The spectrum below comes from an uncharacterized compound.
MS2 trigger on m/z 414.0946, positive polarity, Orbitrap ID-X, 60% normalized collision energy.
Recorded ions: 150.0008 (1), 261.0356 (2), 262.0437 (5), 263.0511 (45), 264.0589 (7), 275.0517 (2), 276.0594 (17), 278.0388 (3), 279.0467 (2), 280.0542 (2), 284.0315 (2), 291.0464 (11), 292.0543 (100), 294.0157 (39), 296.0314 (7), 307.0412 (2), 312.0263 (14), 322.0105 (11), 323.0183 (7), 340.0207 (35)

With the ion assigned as [M+H]+, the free molecule has mass 414.0946 - 1.0073 = 413.0873.
Accurate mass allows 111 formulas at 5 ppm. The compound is C20H19N3O3S2 (+1.3 ppm, 13 rings plus double bonds).
The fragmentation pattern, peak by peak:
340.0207 C16H10N3O2S2+, loss of C4H10O
312.0263 C15H10N3OS2+, loss of C5H10O2
294.0157 C15H8N3S2+, loss of C5H12O3
292.0543 C16H10N3OS+, loss of C4H10O2S
276.0594 C16H10N3S+, loss of C4H10O3S
Structural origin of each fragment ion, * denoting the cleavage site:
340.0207 *c1cc2nccc(Nc3ccc4scnc4c3)c2cc1S(*)(=O)=O
292.0543 *c1cc2c(Nc3ccc4scnc4c3)ccnc2cc1O
276.0594 *c1cc2nccc(Nc3ccc4scnc4c3)c2cc1*
The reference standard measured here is 4-(benzo[d]thiazol-5-ylamino)-6-(tert-butylsulfonyl)quinolin-7-ol, C20H19N3O3S2, CC(C)(C)S(=O)(=O)c1cc2c(Nc3ccc4scnc4c3)ccnc2cc1O.
